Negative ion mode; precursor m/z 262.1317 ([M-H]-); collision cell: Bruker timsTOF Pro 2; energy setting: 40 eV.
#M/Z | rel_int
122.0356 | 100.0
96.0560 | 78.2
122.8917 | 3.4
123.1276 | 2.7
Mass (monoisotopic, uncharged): 263.1382
Candidate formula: C12H17N5O2
What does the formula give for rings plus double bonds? 7
Which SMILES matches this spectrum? Cc1cc(NC(=O)Nc2c(C)noc2C(C)C)[nH]n1
